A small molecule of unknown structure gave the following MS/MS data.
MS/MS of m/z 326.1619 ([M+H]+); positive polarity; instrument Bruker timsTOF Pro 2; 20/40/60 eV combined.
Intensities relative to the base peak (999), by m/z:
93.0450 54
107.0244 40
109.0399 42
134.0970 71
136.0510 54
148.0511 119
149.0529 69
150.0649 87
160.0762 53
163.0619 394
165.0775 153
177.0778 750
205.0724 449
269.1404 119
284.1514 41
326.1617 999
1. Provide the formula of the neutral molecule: C17H19N5O2
2. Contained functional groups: amide, aniline nitrogen, benzene ring, pyrimidine
3. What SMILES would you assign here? c1(C)c(C)cccc1NC(=O)CN(C)c1ncnc2onc(C)c12
